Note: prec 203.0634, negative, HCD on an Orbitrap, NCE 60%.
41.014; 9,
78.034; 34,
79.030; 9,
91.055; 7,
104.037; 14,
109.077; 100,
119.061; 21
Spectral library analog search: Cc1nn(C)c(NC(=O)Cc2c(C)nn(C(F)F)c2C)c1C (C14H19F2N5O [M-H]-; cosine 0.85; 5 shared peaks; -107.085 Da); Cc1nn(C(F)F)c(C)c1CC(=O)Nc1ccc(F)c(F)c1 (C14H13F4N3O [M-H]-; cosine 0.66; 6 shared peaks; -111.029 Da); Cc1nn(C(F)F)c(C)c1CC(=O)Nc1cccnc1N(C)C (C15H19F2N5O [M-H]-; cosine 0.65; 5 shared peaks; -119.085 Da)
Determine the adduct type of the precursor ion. [M-H]-
MolecularFormula: C8H10F2N2O2
Can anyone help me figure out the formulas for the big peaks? 119.061 C7H7N2-, 109.077 C6H9N2-, 104.037 C6H4N2-, 78.034 C5H4N-
Molecular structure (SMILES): Cc1nn(C(F)F)c(C)c1CC(=O)O
